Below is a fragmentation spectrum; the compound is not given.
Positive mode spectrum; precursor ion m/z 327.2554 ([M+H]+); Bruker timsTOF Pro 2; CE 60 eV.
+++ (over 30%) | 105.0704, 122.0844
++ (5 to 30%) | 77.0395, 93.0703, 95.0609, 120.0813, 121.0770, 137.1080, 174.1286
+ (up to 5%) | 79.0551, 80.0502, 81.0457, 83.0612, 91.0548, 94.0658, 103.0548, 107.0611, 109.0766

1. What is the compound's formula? C20H30N4
2. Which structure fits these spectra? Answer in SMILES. C(c1ccccc1CNCc1c[nH]nc1C(C)(C)C)N1CCCC1
